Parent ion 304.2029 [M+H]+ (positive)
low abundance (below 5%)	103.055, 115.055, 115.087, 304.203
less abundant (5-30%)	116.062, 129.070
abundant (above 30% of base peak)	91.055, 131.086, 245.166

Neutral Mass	303.1947
Candidate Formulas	C10H25N9S (+0.9 ppm), C17H25N3O2 (+3.1 ppm), C10H22FN9O (+8.2 ppm), C12H23F2N7 (-8.8 ppm); 11 CHNOPSFCl formulas within 10 ppm
Formula	C17H25N3O2
Precursor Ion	C17H26N3O2+
Fragments	245.166 C15H21N2O+, 131.086 C10H11+, 129.070 C10H9+, 116.062 C9H8+, 115.055 C9H7+, 91.055 C7H7+
Diagnostic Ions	91.055 = benzyl/tropylium
Smiles	CC(C)(CC(N)=O)NCC(=O)NC(c1ccccc1)C1CC1
Instrument	Bruker timsTOF Pro 2
Collision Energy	20/40/60 eV combined
Ccs	179.4
